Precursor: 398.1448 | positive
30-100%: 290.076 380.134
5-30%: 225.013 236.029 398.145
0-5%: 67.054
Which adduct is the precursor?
[M+H]+
What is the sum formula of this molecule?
C20H20FN5OS
Best-matching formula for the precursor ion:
C20H21FN5OS+
Major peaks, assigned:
380.134 C20H19FN5S+; 290.076 C14H13FN3OS+; 236.029 C10H7FN3OS+
What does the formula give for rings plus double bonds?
13
Resolved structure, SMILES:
Cc1cccc(NCC2CCCN2C(=O)c2csc(-c3ncccc3F)n2)n1
Which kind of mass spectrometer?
Orbitrap ID-X
Which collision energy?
NCE 30
